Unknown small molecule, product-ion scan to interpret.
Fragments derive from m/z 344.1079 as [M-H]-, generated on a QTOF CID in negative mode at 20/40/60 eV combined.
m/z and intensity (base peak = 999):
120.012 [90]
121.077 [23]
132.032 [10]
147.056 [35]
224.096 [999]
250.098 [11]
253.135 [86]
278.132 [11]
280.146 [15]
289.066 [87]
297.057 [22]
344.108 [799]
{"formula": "C17H19N3O3S", "smiles": "CCc1cnccc1NC(=O)c1cccc(S(=O)(=O)NC2CC2)c1"}
